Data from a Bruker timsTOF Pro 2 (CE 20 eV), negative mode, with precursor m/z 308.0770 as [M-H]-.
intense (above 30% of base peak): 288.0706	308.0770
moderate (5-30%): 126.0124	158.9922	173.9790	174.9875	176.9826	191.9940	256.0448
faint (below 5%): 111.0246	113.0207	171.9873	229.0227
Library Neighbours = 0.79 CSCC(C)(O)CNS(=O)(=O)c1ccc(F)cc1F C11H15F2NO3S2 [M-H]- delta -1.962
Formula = C12H17F2NO4S
Precursor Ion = C12H16F2NO4S-
Fragments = 288.0706 C12H15FNO4S-; 256.0448 C11H11FNO3S-; 191.9940 C6H4F2NO2S-; 176.9826 C6H3F2O2S-; 158.9922 C6H4FO2S-
Neutral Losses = FH (hydrogen fluoride) to 288.0706
Rdbe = 4
Name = 2-[(2,4-difluorobenzenesulfonamido)methyl]-4-methoxybutan-2-ol
Smiles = COCCC(C)(O)CNS(=O)(=O)c1ccc(F)cc1F
